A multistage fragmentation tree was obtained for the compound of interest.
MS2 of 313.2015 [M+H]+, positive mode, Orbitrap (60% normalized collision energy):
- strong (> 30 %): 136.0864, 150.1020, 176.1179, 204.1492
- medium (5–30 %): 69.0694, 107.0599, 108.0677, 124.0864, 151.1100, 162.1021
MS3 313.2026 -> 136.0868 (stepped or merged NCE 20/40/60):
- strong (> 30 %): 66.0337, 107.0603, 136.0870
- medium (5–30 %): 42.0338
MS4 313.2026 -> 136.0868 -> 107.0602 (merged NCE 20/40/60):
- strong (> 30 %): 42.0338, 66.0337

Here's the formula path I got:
C18H25N4O+ -(C11H15NO)-> C7H10N3+ -(CH3N)-> C6H7N2+
FORMULA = C18H24N4O
SMILES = c1c(C)nc(C)nc1N1CCC(COc2ccncc2C)CC1
